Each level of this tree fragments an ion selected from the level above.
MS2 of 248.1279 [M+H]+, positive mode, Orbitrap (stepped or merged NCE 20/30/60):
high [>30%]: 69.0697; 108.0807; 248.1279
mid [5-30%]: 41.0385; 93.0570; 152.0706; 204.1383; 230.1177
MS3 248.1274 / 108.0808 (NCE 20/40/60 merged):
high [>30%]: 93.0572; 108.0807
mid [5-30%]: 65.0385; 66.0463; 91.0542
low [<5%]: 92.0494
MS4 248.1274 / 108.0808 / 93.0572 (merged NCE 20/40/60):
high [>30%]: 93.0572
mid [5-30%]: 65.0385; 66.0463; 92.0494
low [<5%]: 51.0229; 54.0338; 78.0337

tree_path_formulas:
C14H18NO3+, minus C7H8O3 gives C7H10N+, minus CH3 gives C6H7N+
{"formula": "C14H17NO3", "smiles": "Cc1cc(NC(=O)C2CCCC2)ccc1C(=O)O"}
